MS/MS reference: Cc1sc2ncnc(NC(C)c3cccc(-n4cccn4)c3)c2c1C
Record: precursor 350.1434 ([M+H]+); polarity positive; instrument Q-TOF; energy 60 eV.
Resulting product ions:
163.0329 = 100 C8H7N2S+
144.0805 = 34
180.0595 = 30 C8H10N3S+
130.0630 = 28
103.0547 = 28 C8H7+
156.0687 = 24 C10H8N2+
171.0922 = 23 C11H11N2+
143.0727 = 21
117.0705 = 20
77.0390 = 20 C6H5+
127.0548 = 18
129.0578 = 16
Collision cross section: 185.4
